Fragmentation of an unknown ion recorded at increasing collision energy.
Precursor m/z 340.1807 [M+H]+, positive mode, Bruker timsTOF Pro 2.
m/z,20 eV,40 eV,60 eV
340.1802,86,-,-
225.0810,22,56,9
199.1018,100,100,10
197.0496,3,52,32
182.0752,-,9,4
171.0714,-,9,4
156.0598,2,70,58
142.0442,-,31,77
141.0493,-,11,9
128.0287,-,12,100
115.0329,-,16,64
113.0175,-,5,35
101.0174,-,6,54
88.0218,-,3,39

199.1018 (C8H15N4S+) dominates at low energy and 128.0287 (C4H6N3S+) at high energy.
Fragments	225.0810 C9H13N4OS+; 199.1018 C8H15N4S+; 197.0496 C7H9N4OS+; 156.0598 C6H10N3S+; 142.0442 C5H8N3S+; 141.0493 C6H9N2S+; 128.0287 C4H6N3S+; 113.0175 C4H5N2S+
Formula	C15H25N5O2S
Smiles	CCOC1CC(NC(=O)N2CCCN(c3nc(C)ns3)CC2)C1
